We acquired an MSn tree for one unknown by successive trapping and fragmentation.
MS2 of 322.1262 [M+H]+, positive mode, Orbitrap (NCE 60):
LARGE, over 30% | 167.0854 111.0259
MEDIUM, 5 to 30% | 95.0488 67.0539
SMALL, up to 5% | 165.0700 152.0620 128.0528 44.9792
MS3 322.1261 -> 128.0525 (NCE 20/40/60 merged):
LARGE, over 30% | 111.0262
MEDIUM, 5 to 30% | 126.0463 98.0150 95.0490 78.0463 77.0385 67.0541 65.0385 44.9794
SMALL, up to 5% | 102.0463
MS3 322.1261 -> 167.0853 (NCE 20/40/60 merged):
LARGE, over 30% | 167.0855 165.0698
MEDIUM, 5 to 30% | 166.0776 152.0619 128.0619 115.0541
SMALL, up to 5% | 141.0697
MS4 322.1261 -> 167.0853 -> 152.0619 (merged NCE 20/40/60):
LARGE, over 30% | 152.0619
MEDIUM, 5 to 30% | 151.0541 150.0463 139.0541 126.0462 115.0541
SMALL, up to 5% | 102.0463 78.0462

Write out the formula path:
C20H20NOS+ -(C14H10O)-> C6H10NS+
C20H20NOS+ -(C7H9NOS)-> C13H11+ -(CH3)-> C12H8+
{"formula": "C20H19NOS", "name": "2-[1,1'-biphenyl]-4-yl-N-[2-(2-thienyl)ethyl]acetamide", "smiles": "O=C(Cc1ccc(-c2ccccc2)cc1)NCCc1cccs1"}
